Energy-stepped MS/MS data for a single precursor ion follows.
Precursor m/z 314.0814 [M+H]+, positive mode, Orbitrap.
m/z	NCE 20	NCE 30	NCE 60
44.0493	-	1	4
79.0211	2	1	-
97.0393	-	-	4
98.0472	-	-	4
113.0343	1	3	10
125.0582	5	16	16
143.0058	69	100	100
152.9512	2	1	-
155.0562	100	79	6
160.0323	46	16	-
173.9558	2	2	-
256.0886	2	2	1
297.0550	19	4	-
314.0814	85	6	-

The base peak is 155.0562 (C5H7N4O2+) when the collision energy is low and 143.0058 (C7H5ClF+) when it is high.
Neutral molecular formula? C12H13ClFN5O2
Propose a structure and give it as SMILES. Nc1nonc1C(=O)NCCNCc1c(F)cccc1Cl
